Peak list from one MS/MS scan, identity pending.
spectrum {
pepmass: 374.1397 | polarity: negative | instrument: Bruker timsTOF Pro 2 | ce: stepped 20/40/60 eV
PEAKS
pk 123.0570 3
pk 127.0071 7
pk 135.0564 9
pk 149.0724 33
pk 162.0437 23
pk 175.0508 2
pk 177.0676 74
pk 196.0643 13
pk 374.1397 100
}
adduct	[M-H]-
formula	C18H22ClN5O2
name	5-{3-[4-(3-chloropyridin-2-yl)piperazin-1-yl]-3-oxopropyl}-2,6-dimethyl-3,4-dihydropyrimidin-4-one
smiles	Cc1nc(C)c(CCC(=O)N2CCN(c3ncccc3Cl)CC2)c(=O)[nH]1
